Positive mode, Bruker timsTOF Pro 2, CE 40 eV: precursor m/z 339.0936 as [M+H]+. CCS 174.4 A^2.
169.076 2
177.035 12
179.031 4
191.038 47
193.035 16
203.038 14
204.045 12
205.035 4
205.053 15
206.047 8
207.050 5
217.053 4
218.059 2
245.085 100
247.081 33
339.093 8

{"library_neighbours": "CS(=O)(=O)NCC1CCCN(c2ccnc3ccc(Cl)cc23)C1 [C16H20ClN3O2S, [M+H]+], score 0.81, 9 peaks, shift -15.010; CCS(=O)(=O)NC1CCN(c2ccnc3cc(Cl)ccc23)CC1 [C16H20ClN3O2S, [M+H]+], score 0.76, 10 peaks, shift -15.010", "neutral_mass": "338.0856", "formula": "C16H19ClN2O2S", "precursor_ion": "C16H20ClN2O2S+", "smiles": "CCS(=O)(=O)C1CCN(c2ccnc3ccc(Cl)cc23)CC1"}
